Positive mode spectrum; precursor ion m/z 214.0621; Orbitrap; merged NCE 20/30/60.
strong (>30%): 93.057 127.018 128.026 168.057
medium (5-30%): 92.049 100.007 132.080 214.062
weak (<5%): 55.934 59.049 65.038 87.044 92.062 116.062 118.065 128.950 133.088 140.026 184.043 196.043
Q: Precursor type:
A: [M+H]+
Q: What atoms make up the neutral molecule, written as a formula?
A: C10H12ClNO2
Q: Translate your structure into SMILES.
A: CC(C)(Nc1ccc(Cl)cc1)C(=O)O
